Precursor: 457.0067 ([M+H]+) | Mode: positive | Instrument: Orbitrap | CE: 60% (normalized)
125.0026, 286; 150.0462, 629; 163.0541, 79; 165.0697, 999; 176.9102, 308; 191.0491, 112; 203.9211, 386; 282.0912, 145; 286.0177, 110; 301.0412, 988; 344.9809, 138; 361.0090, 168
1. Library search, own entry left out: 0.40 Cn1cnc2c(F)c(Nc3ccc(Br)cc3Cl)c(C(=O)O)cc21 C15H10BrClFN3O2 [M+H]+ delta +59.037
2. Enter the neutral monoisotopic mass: 456.0000
3. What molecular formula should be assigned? C17H15BrClFN4O3
4. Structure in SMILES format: C(=O)(NOCCO)c1cc2c(ncn2C)c(F)c1Nc1ccc(Br)cc1Cl
5. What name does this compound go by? Selumetinib
